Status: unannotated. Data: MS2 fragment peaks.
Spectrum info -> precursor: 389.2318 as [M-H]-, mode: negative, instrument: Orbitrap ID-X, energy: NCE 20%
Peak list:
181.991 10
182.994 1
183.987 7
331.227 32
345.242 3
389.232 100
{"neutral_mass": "390.2406", "precursor_ion": "C23H33O5-", "fragments": "331.227 C21H31O3-", "formula": "C23H34O5", "rdbe": "7", "class": "Benzene and substituted derivatives / Phenoxyacetic acid derivatives", "groups": "carboxylic acid; alcohol; benzene ring", "smiles": "CCCCCC(O)CCC1C(O)CC2Cc3c(cccc3OCC(=O)O)CC21", "name": "Treprostinil"}
